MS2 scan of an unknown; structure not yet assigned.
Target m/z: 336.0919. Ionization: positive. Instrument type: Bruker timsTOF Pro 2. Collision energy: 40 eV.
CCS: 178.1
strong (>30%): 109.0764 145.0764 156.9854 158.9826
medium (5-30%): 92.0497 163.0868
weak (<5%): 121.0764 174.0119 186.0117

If [M+H]+ is correct, the neutral compound is 336.0919 - 1.0073 = 335.0846 Da.
Formula: C16H15ClFN3O2, +2.8 ppm, RDBE 10 (one of 78 candidates at 10 ppm).
Fragment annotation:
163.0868 C9H11N2O+, loss of C7H5ClFNO
156.9854 C7H3ClFO+, loss of C9H13N3O
145.0764 C9H9N2+, loss of C7H7ClFNO2
109.0764 C6H9N2+, loss of C10H7ClFNO2
92.0497 C6H6N+, loss of C10H10ClFN2O2
This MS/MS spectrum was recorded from Cc1ccc(NC(=O)CCNC(=O)c2ccc(Cl)cc2F)nc1, which has the formula C16H15ClFN3O2.
